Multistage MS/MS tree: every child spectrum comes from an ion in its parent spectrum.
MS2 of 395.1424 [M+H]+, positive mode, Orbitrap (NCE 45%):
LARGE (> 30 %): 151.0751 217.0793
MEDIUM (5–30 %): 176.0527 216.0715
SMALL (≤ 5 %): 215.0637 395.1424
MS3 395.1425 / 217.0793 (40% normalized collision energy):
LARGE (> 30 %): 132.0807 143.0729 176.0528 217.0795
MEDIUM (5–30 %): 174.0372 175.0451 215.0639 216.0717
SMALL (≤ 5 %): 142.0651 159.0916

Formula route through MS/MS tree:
C22H23N2O3S+, minus C10H10O3 gives C12H13N2S+
{"formula": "C22H22N2O3S", "smiles": "COc1cc(CC(=O)N2CCc3cc(-c4csc(C)n4)ccc32)cc(OC)c1", "name": "2-(3,5-DIMETHOXYPHENYL)-1-[5-(2-METHYL-1,3-THIAZOL-4-YL)-2,3-DIHYDRO-1H-INDOL-1-YL]ETHAN-1-ONE"}
